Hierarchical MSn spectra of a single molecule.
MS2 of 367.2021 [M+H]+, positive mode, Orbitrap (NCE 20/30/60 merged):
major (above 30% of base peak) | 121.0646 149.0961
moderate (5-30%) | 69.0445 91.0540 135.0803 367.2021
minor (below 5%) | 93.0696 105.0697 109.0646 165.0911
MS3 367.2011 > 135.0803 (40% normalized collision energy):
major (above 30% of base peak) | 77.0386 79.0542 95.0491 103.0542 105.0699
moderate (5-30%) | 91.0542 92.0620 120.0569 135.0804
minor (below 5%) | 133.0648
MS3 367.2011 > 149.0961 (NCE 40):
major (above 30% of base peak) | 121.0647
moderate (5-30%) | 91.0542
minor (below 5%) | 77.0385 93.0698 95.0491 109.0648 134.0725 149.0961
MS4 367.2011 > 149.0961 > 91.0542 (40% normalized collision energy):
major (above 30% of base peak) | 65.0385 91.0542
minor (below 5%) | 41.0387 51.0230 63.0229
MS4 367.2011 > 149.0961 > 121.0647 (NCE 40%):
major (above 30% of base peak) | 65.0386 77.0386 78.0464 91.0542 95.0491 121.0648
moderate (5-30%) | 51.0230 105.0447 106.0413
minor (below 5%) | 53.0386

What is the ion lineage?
C22H27N2O3+ -(C13H16N2O2)-> C9H11O+
C22H27N2O3+ -(C12H14N2O2)-> C10H13O+ -(C3H6O)-> C7H7+
C22H27N2O3+ -(C12H14N2O2)-> C10H13O+ -(C2H4)-> C8H9O+
Q: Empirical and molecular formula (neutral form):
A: C22H26N2O3
Q: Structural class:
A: Benzylethers
Q: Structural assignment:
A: COc1ccc(CCCOC(Cn2ccnc2)c2ccc(OC)cc2)cc1
